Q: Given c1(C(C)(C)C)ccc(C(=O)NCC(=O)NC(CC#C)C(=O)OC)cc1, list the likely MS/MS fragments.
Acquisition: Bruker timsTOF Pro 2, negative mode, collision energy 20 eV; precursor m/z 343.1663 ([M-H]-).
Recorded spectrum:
mz	norm. int. %
176.1081	4
216.1031	3
233.1299	100
267.1507	11
268.1414	3
311.1418	14
343.1670	11
